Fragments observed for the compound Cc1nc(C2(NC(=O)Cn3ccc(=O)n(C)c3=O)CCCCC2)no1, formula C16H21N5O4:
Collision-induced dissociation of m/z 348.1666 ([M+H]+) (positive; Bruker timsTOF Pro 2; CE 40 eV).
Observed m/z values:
High (above 30% of base peak) at m/z 81.0702 [C6H9+], 82.0291, 123.0927 [C7H11N2+], 139.0512 [C6H7N2O2+].
Mid (5-30%) at m/z 79.0548 [C6H7+], 95.0608 [C5H7N2+], 98.0970 [C6H12N+], 106.0659 [C7H8N+], 127.0512 [C5H7N2O2+], 165.1032 [C9H13N2O+], 167.0447 [C7H7N2O3+], 184.0722 [C7H10N3O3+].
Low (below 5%) at m/z 77.0397 [C6H5+], 96.0818 [C6H10N+], 140.1198 [C7H14N3+], 153.0312 [C6H5N2O3+].
CCS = 177.8
